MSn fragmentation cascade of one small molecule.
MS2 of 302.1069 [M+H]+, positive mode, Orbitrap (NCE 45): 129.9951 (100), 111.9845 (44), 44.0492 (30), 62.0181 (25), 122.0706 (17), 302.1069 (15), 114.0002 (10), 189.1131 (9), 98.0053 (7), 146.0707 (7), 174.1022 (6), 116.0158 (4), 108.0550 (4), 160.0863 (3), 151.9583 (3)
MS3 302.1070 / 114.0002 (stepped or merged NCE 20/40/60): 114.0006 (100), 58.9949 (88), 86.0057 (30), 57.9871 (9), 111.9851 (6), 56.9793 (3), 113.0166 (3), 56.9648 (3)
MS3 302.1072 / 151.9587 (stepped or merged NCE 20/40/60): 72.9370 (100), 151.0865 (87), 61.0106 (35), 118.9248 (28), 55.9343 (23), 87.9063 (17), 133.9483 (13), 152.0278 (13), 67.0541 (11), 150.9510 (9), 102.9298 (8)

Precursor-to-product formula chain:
C14H16N5OS+, minus C10H12N4 gives C4H4NOS+
What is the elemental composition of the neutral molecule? C14H15N5OS. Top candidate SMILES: O=C(c1cscn1)N1CC2CN(c3cnccn3)CC2C1.
